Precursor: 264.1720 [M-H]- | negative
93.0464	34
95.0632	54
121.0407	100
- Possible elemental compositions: C14H23N3O2 (+0.9 ppm), C9H24ClN7 (+4.2 ppm), C13H28ClNO2 (-6.0 ppm), C7H20FN9O (+6.8 ppm); 7 CHNOPSFCl formulas within 10 ppm
- Neutral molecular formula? C14H23N3O2
- What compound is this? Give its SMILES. n1[nH]c(C)cc1CC(=O)N1CCC(CO)(CCC)C1
- MS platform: Bruker timsTOF Pro 2
- Energy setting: 40 eV
- Collision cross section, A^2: 165.4
